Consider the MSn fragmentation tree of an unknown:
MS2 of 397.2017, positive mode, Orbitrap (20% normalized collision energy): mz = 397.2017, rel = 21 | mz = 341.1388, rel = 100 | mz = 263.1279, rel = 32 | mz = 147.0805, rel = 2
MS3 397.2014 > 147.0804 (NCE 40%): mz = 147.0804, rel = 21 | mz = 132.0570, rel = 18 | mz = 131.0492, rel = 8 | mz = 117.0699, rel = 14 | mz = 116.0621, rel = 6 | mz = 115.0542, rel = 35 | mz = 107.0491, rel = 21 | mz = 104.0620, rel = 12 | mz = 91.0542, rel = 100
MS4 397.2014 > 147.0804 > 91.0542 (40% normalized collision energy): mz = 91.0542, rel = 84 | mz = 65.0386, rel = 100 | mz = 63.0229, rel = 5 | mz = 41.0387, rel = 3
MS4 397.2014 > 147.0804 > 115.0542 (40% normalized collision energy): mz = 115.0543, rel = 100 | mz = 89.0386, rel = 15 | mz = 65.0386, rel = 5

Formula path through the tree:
C24H29O5+ -(C14H18O4)-> C10H11O+ -(C3H4O)-> C7H7+
C24H29O5+ -(C14H18O4)-> C10H11O+ -(CH4O)-> C9H7+
ADDUCT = [M+H]+
FORMULA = C24H28O5
CLASS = Chalcones and dihydrochalcones
NAME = (E)-3-(4-methoxyphenyl)-1-[2,4,6-trimethoxy-3-(3-methylbut-2-enyl)phenyl]prop-2-en-1-one
SMILES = COc1ccc(C=CC(=O)c2c(OC)cc(OC)c(CC=C(C)C)c2OC)cc1
